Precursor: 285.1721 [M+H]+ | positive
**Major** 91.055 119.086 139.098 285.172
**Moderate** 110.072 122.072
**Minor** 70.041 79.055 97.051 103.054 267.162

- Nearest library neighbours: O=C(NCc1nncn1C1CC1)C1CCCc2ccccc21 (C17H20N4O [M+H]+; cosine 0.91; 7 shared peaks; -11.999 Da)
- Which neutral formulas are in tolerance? C8H22ClFN8 (+2.9 ppm), C16H20N4O (+3.9 ppm), C9H17FN10 (+9.3 ppm), C13H26F2O2S (+9.4 ppm); 16 CHNOPSFCl formulas within 10 ppm
- Assigned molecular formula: C16H20N4O
- Canonical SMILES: CC(C)(C(=O)NCc1nncn1C1CC1)c1ccccc1
- MS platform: Bruker timsTOF Pro 2
- Which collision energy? 20/40/60 eV combined
- Collision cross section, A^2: 169.4
